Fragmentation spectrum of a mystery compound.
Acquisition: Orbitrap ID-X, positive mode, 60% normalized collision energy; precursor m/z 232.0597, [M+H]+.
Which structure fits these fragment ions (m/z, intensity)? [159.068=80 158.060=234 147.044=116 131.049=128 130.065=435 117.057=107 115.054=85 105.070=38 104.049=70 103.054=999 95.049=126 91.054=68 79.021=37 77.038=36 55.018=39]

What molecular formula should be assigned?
C12H9NO4
Candidate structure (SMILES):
O=C(O)c1cc(-c2ccc3c(c2)CCO3)on1
